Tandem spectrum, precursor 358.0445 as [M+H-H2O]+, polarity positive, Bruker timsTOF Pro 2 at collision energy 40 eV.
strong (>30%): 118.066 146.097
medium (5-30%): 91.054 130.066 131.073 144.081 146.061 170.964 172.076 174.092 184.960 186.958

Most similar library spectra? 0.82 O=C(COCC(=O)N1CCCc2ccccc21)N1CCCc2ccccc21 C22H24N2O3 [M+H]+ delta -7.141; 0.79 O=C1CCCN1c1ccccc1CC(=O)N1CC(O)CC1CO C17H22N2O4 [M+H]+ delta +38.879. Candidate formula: C18H18BrNO3. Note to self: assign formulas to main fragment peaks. 184.960 C7H6BrO+; 174.092 C11H12NO+; 146.097 C10H12N+; 146.061 C9H8NO+; 144.081 C10H10N+; 131.073 C9H9N+; 130.066 C9H8N+; 118.066 C8H8N+. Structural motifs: amide; alcohol; benzene ring; aryl bromide. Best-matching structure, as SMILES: C(=O)(COc1ccc(Br)cc1CO)N1CCCc2ccccc21.
